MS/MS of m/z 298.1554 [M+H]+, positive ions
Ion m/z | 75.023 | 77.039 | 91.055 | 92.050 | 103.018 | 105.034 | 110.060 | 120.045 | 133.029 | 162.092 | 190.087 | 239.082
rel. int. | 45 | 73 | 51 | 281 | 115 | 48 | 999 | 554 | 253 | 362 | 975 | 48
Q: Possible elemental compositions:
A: C17H19N3O2 (+1.3 ppm), C9H23N5O4S (+3.5 ppm), C10H16FN9O (+6.5 ppm), C12H25FNO4P (-8.1 ppm), C13H25ClFNO3 (-8.7 ppm); 22 CHNOPSFCl formulas within 10 ppm
Q: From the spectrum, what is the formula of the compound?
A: C17H19N3O2
Q: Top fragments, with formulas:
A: 190.087 C11H12NO2+, 162.092 C10H12NO+, 133.029 C8H5O2+, 120.045 C7H6NO+, 92.050 C6H6N+
Q: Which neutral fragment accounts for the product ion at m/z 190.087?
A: C6H8N2
Q: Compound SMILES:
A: CCCNC(=O)c1cccc(C(=O)Nc2ccnc(C)c2)c1
Q: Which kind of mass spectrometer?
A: Bruker timsTOF Pro 2
Q: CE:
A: 40 eV
Q: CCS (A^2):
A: 184.3
